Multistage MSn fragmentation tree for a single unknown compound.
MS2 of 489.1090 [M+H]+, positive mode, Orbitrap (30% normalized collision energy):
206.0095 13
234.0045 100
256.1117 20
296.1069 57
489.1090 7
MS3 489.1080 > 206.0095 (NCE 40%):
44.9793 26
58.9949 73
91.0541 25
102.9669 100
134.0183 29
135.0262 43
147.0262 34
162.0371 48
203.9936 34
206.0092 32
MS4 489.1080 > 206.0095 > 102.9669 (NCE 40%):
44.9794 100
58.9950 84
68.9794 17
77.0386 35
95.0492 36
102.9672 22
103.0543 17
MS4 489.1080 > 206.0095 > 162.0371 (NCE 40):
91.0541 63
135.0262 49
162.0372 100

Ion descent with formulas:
C22H25N4O3S3+ -(C12H17N3O3S)-> C10H8NS2+ -(CS)-> C9H8NS+
Formula	C22H24N4O3S3
Smiles	c1ccccc1-c1csc(SCC(=O)Nc2ccccc2N2CCN(S(C)(=O)=O)CC2)n1
